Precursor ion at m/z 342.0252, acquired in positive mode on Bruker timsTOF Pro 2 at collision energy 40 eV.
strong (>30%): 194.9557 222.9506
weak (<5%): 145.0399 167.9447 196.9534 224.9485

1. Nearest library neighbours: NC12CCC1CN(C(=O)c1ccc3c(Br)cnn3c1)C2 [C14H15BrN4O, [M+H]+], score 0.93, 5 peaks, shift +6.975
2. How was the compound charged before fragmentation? [M+H]+
3. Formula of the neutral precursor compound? C13H13BrFN3O2
4. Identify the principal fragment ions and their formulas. 222.9506 C8H4BrN2O+, 194.9557 C7H4BrN2+, 145.0399 C8H5N2O+
5. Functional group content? amide, alcohol, pyridine, pyrrolidine, pyrazole, aryl bromide
6. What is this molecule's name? (1-{3-bromopyrazolo[1,5-a]pyridine-6-carbonyl}-3-fluoropyrrolidin-3-yl)methanol
7. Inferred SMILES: O=C(c1ccc2c(Br)cnn2c1)N1CCC(F)(CO)C1
